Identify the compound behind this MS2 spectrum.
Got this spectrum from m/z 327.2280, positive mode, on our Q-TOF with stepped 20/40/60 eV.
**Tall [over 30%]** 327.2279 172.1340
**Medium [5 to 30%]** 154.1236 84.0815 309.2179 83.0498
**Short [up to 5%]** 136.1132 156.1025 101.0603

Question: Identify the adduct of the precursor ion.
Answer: [M+H]+
Question: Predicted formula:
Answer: C17H30N2O4
Question: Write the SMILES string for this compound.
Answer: CC1(C)CN(C(=O)NCCCC2CCOC2)CC2(CCOC2)O1
